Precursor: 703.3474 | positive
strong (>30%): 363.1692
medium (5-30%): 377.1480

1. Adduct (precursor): [2M+Na]+
2. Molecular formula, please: C20H24N2O3
3. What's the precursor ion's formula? C40H48N4NaO6+
4. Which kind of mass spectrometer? Bruker timsTOF Pro 2
5. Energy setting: 40 eV
6. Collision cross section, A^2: 272.1
